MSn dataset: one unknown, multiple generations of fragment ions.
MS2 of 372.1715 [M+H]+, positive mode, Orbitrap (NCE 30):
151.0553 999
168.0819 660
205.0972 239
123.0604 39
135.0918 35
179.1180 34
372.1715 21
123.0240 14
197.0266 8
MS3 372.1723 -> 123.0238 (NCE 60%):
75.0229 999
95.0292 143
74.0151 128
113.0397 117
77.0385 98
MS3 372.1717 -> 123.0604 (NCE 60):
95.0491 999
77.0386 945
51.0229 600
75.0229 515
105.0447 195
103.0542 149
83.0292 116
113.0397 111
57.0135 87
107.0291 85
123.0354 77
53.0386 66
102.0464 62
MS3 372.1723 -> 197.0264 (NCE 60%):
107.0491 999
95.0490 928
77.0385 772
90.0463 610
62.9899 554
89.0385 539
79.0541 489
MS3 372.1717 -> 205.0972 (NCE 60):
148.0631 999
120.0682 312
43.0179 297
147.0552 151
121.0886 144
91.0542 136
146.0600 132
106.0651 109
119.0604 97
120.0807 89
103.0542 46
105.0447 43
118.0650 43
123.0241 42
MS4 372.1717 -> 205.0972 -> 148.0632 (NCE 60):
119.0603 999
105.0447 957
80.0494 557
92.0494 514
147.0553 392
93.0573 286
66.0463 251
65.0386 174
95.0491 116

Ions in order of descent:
C20H23FN3O3+ -(C13H19N3O2)-> C7H4FO+
C20H23FN3O3+ -(C12H15N3O3)-> C8H8F+
C20H23FN3O3+ -(C9H10FNO)-> C11H13N2O2+
FORMULA	C20H22FN3O3
SMILES	CC(=O)Nc1c(C)cc(NC(=O)NC2COc3ccc(F)cc3C2)cc1C
